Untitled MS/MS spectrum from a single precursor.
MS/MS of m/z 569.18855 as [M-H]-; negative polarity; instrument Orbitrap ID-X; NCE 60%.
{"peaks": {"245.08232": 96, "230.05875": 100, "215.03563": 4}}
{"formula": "C26H34O14", "smiles": "COc1cc(OC2OC(COC3OC(CO)C(O)C(O)C3O)C(O)C(O)C2O)c2c(O)c(C(C)=O)c(C)cc2c1", "name": "Torachrysone gentiobioside", "main_genus": "Senna"}
